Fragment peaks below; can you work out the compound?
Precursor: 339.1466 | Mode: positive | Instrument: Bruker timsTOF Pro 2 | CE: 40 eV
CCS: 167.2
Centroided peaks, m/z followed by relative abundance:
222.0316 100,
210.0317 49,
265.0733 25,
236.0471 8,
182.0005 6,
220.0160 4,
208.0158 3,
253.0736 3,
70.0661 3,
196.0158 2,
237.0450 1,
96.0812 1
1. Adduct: [M+H]+
2. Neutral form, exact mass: 338.1388
3. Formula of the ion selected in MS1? C13H22F3N4OS+
4. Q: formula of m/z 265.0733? C9H12F3N4S+
5. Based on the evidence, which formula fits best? C13H21F3N4OS
6. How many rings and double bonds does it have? 4
7. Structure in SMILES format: CC(C)(O)CCN1CCCN(c2nnc(C(F)(F)F)s2)CC1
